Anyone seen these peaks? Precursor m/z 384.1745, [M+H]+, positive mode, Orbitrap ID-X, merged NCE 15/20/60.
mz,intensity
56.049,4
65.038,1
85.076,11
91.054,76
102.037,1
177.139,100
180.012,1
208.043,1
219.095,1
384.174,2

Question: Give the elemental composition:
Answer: C21H25N3O2S
Question: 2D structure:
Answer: CCOC(=O)c1ccc(NC(=S)N2CCN(Cc3ccccc3)CC2)cc1
